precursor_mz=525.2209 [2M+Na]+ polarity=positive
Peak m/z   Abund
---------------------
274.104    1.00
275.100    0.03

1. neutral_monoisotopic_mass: 251.1158
2. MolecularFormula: C13H17NO4
3. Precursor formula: C26H34N2NaO8+
4. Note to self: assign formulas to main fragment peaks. 274.104 C13H17NNaO4+
5. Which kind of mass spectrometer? Bruker timsTOF Pro 2
6. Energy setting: 20/40/60 eV combined
7. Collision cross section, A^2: 226.1
